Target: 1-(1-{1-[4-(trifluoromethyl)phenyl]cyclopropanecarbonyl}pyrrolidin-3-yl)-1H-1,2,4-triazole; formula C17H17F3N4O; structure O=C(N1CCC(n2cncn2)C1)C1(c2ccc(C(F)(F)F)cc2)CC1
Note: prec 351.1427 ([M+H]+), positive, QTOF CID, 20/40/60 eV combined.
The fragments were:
116.0624 18
145.0452 18 C10H6F+
164.0436 14
165.0514 78 C10H7F2+
185.0578 77 C10H8F3+
213.0526 11 C11H8F3O+
331.1375 100 C17H17F2N4O+
351.1431 39 C17H18F3N4O+
Collision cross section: 171.4
